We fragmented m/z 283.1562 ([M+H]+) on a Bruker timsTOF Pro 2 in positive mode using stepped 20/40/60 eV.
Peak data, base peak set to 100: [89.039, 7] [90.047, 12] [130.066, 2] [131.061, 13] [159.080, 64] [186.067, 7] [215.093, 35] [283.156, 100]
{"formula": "C16H18N4O", "smiles": "C(=O)(Cc1ccc(-n2cnnc2)cc1)N1CCC1C1CC1", "name": "1-(2-cyclopropylazetidin-1-yl)-2-[4-(4H-1,2,4-triazol-4-yl)phenyl]ethan-1-one"}
